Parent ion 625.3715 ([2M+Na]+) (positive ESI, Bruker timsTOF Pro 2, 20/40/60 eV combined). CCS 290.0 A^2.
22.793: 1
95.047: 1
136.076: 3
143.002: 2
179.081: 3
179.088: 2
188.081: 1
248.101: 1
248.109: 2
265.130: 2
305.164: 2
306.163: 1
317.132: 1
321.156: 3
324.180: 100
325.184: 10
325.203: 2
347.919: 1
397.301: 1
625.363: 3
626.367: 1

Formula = C16H23N5O
Precursor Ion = C32H46N10NaO2+
Smiles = Cc1nc(C2CCCCN2C(=O)c2cccn2C(C)C)n[nH]1
